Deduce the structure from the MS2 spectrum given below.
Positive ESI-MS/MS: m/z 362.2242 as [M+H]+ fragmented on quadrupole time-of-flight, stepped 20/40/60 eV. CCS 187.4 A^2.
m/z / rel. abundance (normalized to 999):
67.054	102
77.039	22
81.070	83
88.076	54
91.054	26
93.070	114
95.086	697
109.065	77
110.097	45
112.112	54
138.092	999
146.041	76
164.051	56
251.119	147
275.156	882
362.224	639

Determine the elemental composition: C20H28FN3O2. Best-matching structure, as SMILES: C1COCCN1C(CNC(=O)N1CCC2CCCC21)c1ccccc1F.
